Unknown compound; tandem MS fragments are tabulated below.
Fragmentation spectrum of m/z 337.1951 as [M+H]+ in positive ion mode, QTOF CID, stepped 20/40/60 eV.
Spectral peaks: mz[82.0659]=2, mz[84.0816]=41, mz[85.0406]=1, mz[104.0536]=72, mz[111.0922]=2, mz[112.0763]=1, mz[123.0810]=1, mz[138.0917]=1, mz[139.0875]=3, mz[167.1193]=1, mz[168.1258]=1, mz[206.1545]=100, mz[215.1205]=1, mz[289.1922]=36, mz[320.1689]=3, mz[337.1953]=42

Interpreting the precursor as [M+H]+ gives M = 337.1951 - 1.0073, i.e. 336.1878 Da.
Of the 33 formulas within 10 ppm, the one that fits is C18H28N2O2S (+2.0 ppm, RDBE 6).
MS2 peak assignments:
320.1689 C18H26NO2S+, loss of ammonia (H3N)
289.1922 C17H25N2O2+, loss of methanethiol (CH4S)
206.1545 C13H20NO+, loss of C5H9NOS
104.0536 C4H10NS+, loss of C14H19NO2
84.0816 C5H10N+, loss of C13H19NO2S; tetrahydropyridinium (piperidine type)
What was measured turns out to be CSCCC(N)C(=O)N1CCC(Oc2cc(C)ccc2C)CC1, i.e. C18H28N2O2S.
